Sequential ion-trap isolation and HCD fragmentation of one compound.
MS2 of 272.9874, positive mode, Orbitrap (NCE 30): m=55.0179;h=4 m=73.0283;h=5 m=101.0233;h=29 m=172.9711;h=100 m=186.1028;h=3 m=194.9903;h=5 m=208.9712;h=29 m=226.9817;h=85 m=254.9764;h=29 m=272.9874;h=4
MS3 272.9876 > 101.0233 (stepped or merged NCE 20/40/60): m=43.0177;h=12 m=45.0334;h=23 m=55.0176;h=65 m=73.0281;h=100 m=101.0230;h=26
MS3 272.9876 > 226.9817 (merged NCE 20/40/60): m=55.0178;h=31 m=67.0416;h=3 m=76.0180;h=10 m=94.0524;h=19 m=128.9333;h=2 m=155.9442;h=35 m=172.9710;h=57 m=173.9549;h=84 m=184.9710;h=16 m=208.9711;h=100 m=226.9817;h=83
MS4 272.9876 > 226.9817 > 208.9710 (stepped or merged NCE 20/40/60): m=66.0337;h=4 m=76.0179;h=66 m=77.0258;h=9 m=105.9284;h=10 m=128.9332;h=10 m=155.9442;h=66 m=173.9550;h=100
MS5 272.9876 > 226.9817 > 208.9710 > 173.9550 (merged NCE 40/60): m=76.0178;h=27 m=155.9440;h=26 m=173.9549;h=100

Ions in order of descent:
C9H10BrN2O3+ -(C5H5BrN2)-> C4H5O3+
C9H10BrN2O3+ -(CH2O2)-> C8H8BrN2O+ -(H2O)-> C8H6BrN2+
Anyone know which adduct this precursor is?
[M+H]+
Give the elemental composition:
C9H9BrN2O3
What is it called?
Bikinin
Proposed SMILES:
O=C(O)CCC(=O)Nc1ccc(Br)cn1
